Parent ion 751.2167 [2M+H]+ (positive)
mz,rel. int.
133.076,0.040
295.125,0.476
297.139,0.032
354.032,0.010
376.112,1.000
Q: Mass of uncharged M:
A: 375.1053
Q: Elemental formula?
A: C18H18FN3O3S
Q: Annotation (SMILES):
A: NS(=O)(=O)N1CCc2ccc(NC(=O)C3CC3c3ccccc3F)cc21
Q: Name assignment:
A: 2-(2-fluorophenyl)-N-(1-sulfamoyl-2,3-dihydro-1H-indol-6-yl)cyclopropane-1-carboxamide
Q: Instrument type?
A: Bruker timsTOF Pro 2
Q: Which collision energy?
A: 40 eV
Q: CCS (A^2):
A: 266.9
